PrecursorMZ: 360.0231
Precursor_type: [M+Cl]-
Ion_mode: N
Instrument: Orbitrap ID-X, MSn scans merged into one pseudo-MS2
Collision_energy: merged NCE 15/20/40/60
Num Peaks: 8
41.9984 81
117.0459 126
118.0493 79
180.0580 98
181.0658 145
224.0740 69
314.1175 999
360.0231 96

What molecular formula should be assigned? C12H16BrN5O
Structure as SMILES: CCCn1nnnc1NCc1cc(Br)ccc1OC
